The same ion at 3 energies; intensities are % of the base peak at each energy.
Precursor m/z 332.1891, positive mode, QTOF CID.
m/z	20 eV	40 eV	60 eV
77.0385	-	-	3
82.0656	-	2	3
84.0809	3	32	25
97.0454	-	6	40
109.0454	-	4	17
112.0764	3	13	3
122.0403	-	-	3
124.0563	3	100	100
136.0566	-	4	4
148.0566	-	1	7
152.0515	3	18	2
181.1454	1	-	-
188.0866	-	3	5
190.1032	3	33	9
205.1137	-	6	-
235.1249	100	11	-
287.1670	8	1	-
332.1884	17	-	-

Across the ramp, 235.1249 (C13H16FN2O+) is the base peak at the low end and 124.0563 (C7H7FN+) at the high end.
ADDUCT: [M+H]+
FORMULA: C17H22FN5O
SMILES: Cc1nc(C)n(CC2CCCN2C(C(N)=O)c2ccc(F)cc2)n1
NAME: 2-{2-[(3,5-dimethyl-1H-1,2,4-triazol-1-yl)methyl]pyrrolidin-1-yl}-2-(4-fluorophenyl)acetamide
